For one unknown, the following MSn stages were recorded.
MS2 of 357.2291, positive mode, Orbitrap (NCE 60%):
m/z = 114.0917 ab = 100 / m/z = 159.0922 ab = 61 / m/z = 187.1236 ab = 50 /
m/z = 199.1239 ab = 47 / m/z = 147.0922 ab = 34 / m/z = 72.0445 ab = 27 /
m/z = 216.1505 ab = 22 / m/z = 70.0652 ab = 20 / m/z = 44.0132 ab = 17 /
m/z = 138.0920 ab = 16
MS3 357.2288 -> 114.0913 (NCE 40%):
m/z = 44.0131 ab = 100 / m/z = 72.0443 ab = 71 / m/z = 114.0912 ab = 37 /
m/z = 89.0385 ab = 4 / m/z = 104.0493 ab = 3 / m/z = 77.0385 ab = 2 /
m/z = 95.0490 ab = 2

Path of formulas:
C20H29N4O2+ -(C14H17N3O)-> C6H12NO+
ADDUCT: [M+H]+
FORMULA: C20H28N4O2
SMILES: CCNC(=O)CCCC(=O)N1CCCC(c2nc3ccc(C)cc3[nH]2)C1
